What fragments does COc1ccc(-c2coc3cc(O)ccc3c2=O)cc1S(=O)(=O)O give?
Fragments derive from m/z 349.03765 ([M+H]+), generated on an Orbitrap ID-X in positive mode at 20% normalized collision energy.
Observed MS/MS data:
105.07009 [2]
211.07547 [6] = C14H11O2+
237.05498 [7] = C15H9O3+
239.07053 [11] = C15H11O3+
267.06540 [100] = C16H11O4+
285.07623 [15]
349.03748 [47] = C16H13O7S+
